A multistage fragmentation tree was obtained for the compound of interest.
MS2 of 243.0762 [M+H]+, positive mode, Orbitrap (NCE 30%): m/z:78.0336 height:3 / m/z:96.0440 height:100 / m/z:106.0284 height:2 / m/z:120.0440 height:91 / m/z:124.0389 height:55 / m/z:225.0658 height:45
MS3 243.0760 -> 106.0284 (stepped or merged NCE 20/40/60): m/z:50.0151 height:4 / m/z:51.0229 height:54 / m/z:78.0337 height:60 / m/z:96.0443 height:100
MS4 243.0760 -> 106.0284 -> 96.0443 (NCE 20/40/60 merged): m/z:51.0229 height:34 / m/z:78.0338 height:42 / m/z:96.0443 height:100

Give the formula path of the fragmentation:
C13H11N2O3+ -(C7H7NO2)-> C6H4NO+
Formula	C13H10N2O3
Name	4-(pyridine-2-amido)benzoic acid
Smiles	O=C(O)c1ccc(NC(=O)c2ccccn2)cc1
